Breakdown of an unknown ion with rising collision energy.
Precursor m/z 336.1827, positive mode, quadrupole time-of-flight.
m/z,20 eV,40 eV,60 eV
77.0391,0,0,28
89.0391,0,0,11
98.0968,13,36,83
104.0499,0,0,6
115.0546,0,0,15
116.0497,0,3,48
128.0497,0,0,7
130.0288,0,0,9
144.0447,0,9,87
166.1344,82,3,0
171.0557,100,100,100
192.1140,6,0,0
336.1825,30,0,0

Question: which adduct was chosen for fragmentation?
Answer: [M+H]+
Question: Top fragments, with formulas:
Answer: 171.0557 C10H7N2O+, 166.1344 C9H16N3+, 116.0497 C8H6N+, 98.0968 C6H12N+, 77.0391 C6H5+
Question: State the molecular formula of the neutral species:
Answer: C19H21N5O
Question: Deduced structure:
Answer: O=C(c1c[nH]nc1-c1ccccc1)N1CCC(Cn2cccn2)CC1
